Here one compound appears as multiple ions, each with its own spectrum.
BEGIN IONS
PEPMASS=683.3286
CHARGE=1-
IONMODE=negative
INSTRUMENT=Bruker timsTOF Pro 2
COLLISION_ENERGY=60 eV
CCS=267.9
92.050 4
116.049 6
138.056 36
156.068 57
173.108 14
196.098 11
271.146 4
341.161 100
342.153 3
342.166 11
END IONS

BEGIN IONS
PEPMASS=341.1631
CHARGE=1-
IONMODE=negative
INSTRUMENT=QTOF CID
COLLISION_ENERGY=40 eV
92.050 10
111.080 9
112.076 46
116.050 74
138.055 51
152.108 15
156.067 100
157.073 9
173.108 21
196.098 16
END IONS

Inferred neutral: 342.1679 from 683.3286 as [2M-H]-, 342.1704 from 341.1631 as [M-H]-
1. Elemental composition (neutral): C18H22N4O3
2. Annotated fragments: from the [M-H]- precursor, 196.098 C10H14NO3-; 156.067 C7H10NO3-; 152.108 C9H14NO-; 138.055 C7H8NO2-; 112.076 C6H10NO-
3. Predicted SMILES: CC(C)(NC(=O)C1CCC(C(=O)O)C1)c1cn(-c2ccccc2)nn1
